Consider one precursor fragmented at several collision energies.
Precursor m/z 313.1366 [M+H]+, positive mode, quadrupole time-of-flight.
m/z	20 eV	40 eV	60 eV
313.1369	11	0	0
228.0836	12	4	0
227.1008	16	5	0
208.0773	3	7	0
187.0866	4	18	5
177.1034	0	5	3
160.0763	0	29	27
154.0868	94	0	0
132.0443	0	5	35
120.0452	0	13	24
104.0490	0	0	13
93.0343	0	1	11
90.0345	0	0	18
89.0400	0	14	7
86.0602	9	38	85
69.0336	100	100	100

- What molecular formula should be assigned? C15H18F2N2O3
- Which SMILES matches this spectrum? O=C(CCCNC(=O)C1CC1)Nc1ccccc1OC(F)F
